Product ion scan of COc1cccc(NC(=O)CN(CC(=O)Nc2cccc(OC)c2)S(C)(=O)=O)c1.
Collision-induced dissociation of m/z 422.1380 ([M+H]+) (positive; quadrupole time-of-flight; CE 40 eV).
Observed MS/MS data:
106.065|3 C7H8N+
136.076|100 C8H10NO+
162.055|6 C9H8NO2+
164.071|4 C9H10NO2+
176.071|9 C10H10NO2+
191.082|5 C10H11N2O2+
193.097|4 C10H13N2O2+
271.075|9
